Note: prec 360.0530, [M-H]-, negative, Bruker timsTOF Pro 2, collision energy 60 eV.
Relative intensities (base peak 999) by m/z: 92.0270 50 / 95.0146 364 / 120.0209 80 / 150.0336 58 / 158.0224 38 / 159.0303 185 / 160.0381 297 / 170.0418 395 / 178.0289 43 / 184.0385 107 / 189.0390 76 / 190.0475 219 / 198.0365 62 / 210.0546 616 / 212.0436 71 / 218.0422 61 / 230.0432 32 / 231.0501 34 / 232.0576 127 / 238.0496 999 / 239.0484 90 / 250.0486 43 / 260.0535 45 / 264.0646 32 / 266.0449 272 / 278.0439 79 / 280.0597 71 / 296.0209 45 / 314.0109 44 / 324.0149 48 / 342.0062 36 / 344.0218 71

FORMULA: C15H14F3NO4S
SMILES: COc1ccc(S(=O)(=O)Nc2ccc(C(F)(F)F)cc2)cc1OC
NAME: 3,4-dimethoxy-N-[4-(trifluoromethyl)phenyl]benzene-1-sulfonamide
